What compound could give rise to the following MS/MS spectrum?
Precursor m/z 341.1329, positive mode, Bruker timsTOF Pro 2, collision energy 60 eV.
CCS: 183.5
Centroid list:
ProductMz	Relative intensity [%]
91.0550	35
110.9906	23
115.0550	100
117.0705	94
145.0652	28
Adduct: [M+H]+
Formula: C19H20N2O2S
Name: 1-(2,3-dihydro-1H-indene-4-carbonyl)-4-(thiophene-2-carbonyl)piperazine
Smiles: O=C(c1cccs1)N1CCN(C(=O)c2cccc3c2CCC3)CC1
